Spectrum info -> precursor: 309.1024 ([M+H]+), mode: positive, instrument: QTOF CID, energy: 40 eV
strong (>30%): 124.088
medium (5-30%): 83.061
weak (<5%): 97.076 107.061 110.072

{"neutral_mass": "308.0943", "candidate_formulas": "C13H16N4O3S (+2.6 ppm), C9H20F3N2O2PS (+5.2 ppm), C12H19Cl2FN4 (-6.4 ppm); 55 CHNOPSFCl formulas within 10 ppm", "formula": "C13H16N4O3S", "smiles": "Cc1nn(C)c(NS(=O)(=O)c2ccc(C(N)=O)cc2)c1C"}
